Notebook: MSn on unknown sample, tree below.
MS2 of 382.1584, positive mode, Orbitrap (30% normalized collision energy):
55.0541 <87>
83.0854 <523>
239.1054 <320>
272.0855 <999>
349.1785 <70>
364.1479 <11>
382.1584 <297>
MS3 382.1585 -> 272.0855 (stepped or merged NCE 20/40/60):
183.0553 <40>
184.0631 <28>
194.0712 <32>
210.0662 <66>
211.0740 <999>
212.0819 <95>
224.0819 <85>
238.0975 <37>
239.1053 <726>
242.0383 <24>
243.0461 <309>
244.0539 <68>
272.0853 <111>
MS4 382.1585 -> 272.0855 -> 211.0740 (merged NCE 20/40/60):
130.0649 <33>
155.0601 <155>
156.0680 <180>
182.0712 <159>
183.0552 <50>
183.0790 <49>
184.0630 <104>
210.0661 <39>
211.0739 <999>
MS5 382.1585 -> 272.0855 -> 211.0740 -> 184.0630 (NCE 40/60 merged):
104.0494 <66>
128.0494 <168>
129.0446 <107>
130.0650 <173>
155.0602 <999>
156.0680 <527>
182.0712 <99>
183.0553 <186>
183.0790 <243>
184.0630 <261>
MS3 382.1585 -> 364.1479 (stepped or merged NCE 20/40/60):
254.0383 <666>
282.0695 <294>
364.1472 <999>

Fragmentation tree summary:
C21H24N3O2S+ -(C7H10O)-> C14H14N3OS+
C21H24N3O2S+ -(H2O)-> C21H22N3OS+
Adduct	[M+H]+
Formula	C21H23N3O2S
Smiles	CCN1C(=O)c2cccnc2Sc2cc(NC(=O)C3CCCCC3)ccc21
Name	N-(6-ETHYL-5-OXO-5,6-DIHYDROPYRIDO[2,3-B][1,5]BENZOTHIAZEPIN-9-YL)CYCLOHEXANECARBOXAMIDE
